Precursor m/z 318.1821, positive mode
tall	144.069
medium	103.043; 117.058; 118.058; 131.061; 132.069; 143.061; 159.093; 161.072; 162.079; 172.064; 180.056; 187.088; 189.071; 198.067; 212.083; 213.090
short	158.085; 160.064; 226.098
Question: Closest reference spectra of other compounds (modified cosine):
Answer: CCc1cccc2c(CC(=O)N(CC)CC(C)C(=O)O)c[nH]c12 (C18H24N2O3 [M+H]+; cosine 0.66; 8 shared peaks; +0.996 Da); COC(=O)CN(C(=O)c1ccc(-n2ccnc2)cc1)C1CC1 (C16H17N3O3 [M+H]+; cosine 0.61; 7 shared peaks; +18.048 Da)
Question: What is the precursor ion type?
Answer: [M+H]+
Question: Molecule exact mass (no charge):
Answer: 317.1739
Question: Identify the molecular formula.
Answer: C17H23N3O3
Question: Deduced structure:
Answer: CCOC1CC(N(C)C(=O)c2ccc3c(c2)nc(CO)n3C)C1
Question: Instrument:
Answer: Bruker timsTOF Pro 2
Question: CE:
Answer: 60 eV
Question: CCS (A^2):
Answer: 188.4
